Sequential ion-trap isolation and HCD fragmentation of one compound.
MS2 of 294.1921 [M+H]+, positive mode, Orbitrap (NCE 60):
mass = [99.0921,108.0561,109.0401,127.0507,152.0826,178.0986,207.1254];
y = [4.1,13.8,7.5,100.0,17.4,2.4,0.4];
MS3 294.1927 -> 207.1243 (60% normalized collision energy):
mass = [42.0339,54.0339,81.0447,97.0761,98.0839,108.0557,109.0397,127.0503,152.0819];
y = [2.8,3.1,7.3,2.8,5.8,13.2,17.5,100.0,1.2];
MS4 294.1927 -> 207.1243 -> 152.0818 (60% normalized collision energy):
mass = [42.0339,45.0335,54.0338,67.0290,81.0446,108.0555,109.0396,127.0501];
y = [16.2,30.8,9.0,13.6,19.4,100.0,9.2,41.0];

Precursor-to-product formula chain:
C14H24N5O2+ -(C4H9NO)-> C10H15N4O+ -(C3H5N)-> C7H10N3O+
Formula	C14H23N5O2
Smiles	CC(C)NC(=O)CN1CCN(C(=O)c2cn(C)cn2)CC1
